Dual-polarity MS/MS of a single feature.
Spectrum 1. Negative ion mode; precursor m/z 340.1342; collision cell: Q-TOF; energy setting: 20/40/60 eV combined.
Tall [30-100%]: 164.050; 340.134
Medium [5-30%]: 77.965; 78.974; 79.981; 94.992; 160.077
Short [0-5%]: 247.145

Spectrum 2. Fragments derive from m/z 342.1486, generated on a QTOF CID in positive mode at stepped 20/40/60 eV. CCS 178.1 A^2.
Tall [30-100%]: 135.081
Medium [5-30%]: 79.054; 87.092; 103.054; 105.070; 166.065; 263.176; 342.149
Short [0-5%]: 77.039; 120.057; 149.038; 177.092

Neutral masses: 341.1415 from 340.1342 as [M-H]-, 341.1413 from 342.1486 as [M+H]+.
{"formula": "C15H23N3O4S", "fragments": "from the [M-H]- precursor, 164.050 C4H10N3O2S-, 160.077 C10H10NO-, 94.992 H3N2O2S-, 78.974 HNO2S-, 77.965 NO2S-", "smiles": "COc1ccccc1C(C)CC(=O)N1CCN(S(N)(=O)=O)CC1"}
